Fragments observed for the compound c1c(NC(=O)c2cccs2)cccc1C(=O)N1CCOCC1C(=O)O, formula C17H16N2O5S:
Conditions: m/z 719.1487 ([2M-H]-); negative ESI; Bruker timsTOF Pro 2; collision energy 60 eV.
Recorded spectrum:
mz,intensity
82.996,290
118.030,80
162.020,735
246.023,589
315.081,999
Ion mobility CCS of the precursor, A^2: 246.6
